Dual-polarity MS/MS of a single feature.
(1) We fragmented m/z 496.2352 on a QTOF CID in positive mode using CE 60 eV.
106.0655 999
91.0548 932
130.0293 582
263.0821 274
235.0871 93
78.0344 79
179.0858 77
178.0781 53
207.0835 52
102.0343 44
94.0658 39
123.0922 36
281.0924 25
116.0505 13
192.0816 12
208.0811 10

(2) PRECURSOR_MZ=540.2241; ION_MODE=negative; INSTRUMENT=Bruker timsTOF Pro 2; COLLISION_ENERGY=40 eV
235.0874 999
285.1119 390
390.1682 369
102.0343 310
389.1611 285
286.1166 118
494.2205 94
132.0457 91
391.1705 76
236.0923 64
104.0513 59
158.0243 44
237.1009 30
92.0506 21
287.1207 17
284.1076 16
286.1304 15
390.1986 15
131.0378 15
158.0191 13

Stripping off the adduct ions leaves 495.2279 from 496.2352 as [M+H]+; 495.2259 from 540.2241 as [M+HCOO]-.
Formula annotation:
C29H29N5O3
Assign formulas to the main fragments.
from the [M+H]+ precursor, 263.0821 C16H11N2O2+, 235.0871 C15H11N2O+, 130.0293 C8H4NO+, 106.0655 C7H8N+, 91.0548 C7H7+
Q: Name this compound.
1-(3-benzyl-4-oxo-3,4-dihydrophthalazine-1-carbonyl)-N-[2-(pyridin-2-yl)ethyl]piperidine-4-carboxamide
Canonical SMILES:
O=C(NCCc1ccccn1)C1CCN(C(=O)c2nn(Cc3ccccc3)c(=O)c3ccccc23)CC1
